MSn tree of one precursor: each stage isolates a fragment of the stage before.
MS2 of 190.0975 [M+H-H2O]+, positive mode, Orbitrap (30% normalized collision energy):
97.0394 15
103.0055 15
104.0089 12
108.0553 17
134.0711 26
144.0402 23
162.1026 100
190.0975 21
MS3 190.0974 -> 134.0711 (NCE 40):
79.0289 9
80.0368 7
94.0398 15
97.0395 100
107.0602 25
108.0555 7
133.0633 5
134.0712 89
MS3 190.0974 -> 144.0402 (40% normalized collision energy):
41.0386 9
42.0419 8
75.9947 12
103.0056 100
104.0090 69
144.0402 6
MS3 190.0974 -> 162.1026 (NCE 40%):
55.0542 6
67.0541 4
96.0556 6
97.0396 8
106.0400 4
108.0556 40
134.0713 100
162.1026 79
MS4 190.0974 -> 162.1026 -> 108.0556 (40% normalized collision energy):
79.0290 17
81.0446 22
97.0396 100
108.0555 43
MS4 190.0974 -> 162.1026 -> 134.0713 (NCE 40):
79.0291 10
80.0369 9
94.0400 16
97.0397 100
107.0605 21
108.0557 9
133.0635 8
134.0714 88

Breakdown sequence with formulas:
C10H12N3O+ -(C3H4O)-> C7H8N3+
C10H12N3O+ -(CO)-> C9H12N3+ -(C4H6)-> C5H6N3+
C10H12N3O+ -(CO)-> C9H12N3+ -(C2H4)-> C7H8N3+
{"formula": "C10H13N3O2", "smiles": "O=C(O)C1CCCN(c2ncccn2)C1"}
